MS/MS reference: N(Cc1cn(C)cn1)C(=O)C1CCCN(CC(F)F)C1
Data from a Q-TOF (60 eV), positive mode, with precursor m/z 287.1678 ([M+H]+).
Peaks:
95.0608 999
120.0627 290
92.0309 246
148.0941 225
108.0620 107
68.0494 105
94.0467 75
82.0652 67
65.0194 47
133.0700 25
97.0890 23
67.0541 22
